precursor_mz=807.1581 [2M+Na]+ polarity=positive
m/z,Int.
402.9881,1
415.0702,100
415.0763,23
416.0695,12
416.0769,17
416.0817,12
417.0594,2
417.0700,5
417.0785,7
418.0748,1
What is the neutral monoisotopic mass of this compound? 392.0831
Formula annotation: C21H16N2O4S
MS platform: Bruker timsTOF Pro 2
Energy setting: 40 eV
Collision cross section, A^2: 270.9
